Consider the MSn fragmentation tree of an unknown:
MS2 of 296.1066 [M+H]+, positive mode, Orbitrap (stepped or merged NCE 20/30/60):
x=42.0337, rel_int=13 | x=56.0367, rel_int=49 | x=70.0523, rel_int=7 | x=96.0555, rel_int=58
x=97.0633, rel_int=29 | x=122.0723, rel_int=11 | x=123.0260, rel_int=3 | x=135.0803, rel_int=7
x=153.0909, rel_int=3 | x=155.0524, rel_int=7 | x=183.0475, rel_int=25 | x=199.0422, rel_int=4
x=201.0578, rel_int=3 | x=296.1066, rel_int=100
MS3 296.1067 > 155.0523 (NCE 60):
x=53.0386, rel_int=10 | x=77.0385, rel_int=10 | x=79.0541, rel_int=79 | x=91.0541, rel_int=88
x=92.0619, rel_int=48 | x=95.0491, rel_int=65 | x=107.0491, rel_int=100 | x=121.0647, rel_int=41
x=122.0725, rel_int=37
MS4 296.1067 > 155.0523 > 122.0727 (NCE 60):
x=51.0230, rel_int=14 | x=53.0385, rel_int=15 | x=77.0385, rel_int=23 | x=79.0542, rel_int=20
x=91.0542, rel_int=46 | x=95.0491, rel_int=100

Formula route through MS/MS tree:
C13H18N3O3S+ -(C5H7N3O2)-> C8H11OS+ -(HS)-> C8H10O+
Formula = C13H17N3O3S
Smiles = c1c(C)c(S(=O)(=O)Nc2cn[nH]c2C)cc(C)c1OC
